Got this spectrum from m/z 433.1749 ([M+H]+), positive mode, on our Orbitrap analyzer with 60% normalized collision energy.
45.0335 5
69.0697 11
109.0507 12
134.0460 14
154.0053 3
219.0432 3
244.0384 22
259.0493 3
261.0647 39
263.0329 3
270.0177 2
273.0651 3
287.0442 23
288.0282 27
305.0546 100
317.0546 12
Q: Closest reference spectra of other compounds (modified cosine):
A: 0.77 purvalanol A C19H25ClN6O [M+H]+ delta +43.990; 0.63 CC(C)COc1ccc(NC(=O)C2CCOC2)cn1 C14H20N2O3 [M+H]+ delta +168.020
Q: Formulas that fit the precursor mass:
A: C20H25ClN6O3 (-0.1 ppm), C16H26F2N8S2 (-3.2 ppm), C14H25F4N6O3P (+3.3 ppm), C17H25FN4O8 (+4.6 ppm), C13H27F2N6O6P (-5.0 ppm); 96 CHNOPSFCl formulas within 5 ppm
Q: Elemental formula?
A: C20H25ClN6O3
Q: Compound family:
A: Organoheterocyclic compounds > Imidazopyrimidines > Purines and purine derivatives
Q: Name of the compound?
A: Purvalanol B
Q: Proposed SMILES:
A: CC(C)C(CO)Nc1nc(Nc2ccc(C(=O)O)c(Cl)c2)c2ncn(C(C)C)c2n1
